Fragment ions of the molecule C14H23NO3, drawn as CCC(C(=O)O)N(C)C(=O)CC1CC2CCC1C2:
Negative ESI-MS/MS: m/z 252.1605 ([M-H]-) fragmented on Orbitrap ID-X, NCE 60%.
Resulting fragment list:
116.071 100 C5H10NO2-
135.081 15 C9H11O-
137.097 3 C9H13O-
165.128 2 C11H17O-
166.123 8 C10H16NO-
